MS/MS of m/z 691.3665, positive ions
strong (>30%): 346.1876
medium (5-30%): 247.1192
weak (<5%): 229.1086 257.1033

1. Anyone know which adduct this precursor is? [2M+H]+
2. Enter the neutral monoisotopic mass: 345.1801
3. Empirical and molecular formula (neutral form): C17H23N5O3
4. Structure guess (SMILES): O=C(N1CCCC1)C1(O)CCCN(Cc2cc(=O)n3nccc3[nH]2)C1
5. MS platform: Bruker timsTOF Pro 2
6. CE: stepped 20/40/60 eV
7. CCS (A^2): 255.6
